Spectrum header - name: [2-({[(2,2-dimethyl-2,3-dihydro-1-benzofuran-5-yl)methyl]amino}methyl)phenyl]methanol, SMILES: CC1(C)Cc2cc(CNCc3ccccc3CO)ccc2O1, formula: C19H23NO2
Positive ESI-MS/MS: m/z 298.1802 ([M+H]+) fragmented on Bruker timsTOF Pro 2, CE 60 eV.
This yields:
65.038 5%
77.038 4%
79.054 3%
91.055 100%
105.070 12%
117.070 3%
119.050 49%
128.062 12%
133.065 11%
143.086 9%
146.073 4%
161.097 26%
CCS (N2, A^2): 178.9
